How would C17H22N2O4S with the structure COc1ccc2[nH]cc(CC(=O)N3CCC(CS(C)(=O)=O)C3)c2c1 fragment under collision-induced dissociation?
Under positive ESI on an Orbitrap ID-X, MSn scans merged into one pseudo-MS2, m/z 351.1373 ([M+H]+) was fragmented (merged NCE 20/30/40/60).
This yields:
mass	Int. %
42.034	4
43.042	5
55.054	7
56.049	16
57.057	3
67.054	3
84.081	30
85.089	7
89.038	17
90.046	21
116.049	3
117.057	54
145.052	46
160.076	92
164.074	100
351.136	15
